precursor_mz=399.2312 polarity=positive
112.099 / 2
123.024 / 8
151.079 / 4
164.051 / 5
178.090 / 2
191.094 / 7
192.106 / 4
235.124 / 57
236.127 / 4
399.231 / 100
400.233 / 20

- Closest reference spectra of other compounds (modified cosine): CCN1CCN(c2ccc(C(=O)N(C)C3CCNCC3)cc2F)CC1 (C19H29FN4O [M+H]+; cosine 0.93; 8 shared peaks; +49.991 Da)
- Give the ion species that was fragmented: [M+H]+
- Formula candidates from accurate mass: C19H36ClFO5 (+1.0 ppm), C20H40ClFS2 (-1.2 ppm), C21H27FN6O (+2.2 ppm), C23H30N2O4 (+8.5 ppm); 64 CHNOPSFCl formulas within 10 ppm
- Molecular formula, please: C21H27FN6O
- Top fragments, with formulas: 235.124 C13H16FN2O+; 191.094 C9H11N4O+; 123.024 C7H4FO+
- Can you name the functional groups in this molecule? amide; tertiary amine; aniline nitrogen; benzene ring; piperazine; pyrrolidine; pyrimidine
- In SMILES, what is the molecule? CCN1CCN(c2ccc(C(=O)Nc3cncnc3N3CCCC3)cc2F)CC1
- Molecule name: 4-(4-ethylpiperazin-1-yl)-3-fluoro-N-[4-(pyrrolidin-1-yl)pyrimidin-5-yl]benzamide
- Which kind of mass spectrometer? Bruker timsTOF Pro 2
- Which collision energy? 20/40/60 eV combined
- Collision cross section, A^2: 208.4
